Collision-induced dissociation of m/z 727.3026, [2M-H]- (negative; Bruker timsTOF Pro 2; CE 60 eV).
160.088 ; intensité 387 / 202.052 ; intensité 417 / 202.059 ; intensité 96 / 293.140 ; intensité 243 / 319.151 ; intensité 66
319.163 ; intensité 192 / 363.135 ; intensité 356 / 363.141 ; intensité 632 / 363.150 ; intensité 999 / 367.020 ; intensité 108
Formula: C20H20N4O3
Smiles: Cc1cc(C(=O)Nc2ccc(C3CC3C(=O)O)cc2)c2c(C)nn(C)c2n1
Name: rac-(1R,2R)-2-(4-{1,3,6-trimethyl-1H-pyrazolo[3,4-b]pyridine-4-amido}phenyl)cyclopropane-1-carboxylic acid
